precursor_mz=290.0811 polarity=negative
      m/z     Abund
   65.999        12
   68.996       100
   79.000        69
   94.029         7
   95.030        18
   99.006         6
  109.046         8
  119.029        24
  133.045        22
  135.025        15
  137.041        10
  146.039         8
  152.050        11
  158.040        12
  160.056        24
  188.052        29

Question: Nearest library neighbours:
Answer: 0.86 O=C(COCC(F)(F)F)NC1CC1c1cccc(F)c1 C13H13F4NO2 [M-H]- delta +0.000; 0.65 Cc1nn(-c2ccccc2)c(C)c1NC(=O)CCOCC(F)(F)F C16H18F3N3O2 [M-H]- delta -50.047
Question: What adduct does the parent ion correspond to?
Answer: [M-H]-
Question: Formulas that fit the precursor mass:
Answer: C9H19ClFNO6 (-0.4 ppm), C13H13F4NO2 (+0.5 ppm), C8H11F2N7O3 (-2.6 ppm), C14H9N7O (+5.2 ppm); 41 CHNOPSFCl formulas within 10 ppm
Question: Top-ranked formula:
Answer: C13H13F4NO2
Question: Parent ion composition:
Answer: C13H12F4NO2-
Question: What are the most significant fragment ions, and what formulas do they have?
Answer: 188.052 C11H7FNO-, 160.056 C10H7FN-, 158.040 C10H5FN-, 133.045 C9H6F-, 119.029 C8H4F-, 95.030 C6H4F-, 79.000 C2HF2O-, 68.996 CF3-
Question: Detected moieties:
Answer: amide; benzene ring; trifluoromethyl; aryl fluoride
Question: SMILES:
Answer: O=C(COCC(F)(F)F)NC1CC1c1ccc(F)cc1
Question: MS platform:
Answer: Bruker timsTOF Pro 2
Question: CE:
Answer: 60 eV
Question: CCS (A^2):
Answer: 164.2
